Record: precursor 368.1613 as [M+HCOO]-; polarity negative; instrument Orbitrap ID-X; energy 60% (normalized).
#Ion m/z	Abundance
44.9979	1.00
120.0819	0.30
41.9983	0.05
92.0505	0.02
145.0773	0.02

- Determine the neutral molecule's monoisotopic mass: 323.1634
- Best-fit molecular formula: C19H21N3O2
- Major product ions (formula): 120.0819 C8H10N-; 41.9983 CNO-
- So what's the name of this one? 1-(3,5-DIMETHYLPHENYL)-3-(2-OXO-1-PHENYLPYRROLIDIN-3-YL)UREA
- Compound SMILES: c1cccc(N2CCC(NC(=O)Nc3cc(C)cc(C)c3)C2=O)c1
